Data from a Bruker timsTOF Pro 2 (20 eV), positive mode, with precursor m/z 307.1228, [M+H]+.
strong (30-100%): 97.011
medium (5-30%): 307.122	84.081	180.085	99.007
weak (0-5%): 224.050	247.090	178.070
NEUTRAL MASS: 306.1150
PRECURSOR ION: C14H19N4O2S+
DIAGNOSTIC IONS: 84.081 = tetrahydropyridinium (piperidine type)
FORMULA: C14H18N4O2S
RDBE: 8
GROUPS: ester; methoxy; tertiary amine; piperidine; thiophene
SMILES: COC(=O)c1cn(C2CCN(Cc3cccs3)CC2)nn1
